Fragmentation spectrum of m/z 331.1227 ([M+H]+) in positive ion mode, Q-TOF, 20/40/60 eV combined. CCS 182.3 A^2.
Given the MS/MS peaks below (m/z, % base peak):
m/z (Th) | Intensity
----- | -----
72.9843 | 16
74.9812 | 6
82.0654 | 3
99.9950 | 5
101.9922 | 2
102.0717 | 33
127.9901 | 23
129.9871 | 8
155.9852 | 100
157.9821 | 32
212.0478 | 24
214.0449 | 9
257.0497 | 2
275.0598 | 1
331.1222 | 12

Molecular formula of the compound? C15H20ClFN2O3
Give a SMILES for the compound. CC(C)COc1ncc(C(=O)N2CC(F)CC2CO)cc1Cl
